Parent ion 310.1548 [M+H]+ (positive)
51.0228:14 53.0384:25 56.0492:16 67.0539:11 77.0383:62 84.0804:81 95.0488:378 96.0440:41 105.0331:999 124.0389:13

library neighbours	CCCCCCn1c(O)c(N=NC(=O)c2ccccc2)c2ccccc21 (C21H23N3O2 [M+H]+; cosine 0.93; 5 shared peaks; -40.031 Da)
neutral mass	309.1477
formula	C18H19N3O2
smiles	O=C(NC1CCCN(C(=O)c2ccccc2)C1)c1ccccn1
instrument	Orbitrap ID-X
collision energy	60% (normalized)
